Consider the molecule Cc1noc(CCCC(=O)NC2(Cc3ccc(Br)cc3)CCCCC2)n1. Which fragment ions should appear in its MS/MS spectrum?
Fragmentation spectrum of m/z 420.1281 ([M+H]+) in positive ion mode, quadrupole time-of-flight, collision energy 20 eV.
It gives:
(170.0932 1000) [C7H12N3O2+] (153.0667 857) [C7H9N2O2+] (420.1295 379) [C20H27BrN3O2+] (251.0441 192) [C13H16Br+] (168.9658 121) [C7H6Br+] (182.9814 96) [C8H8Br+]
Ion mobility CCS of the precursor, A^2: 189.6
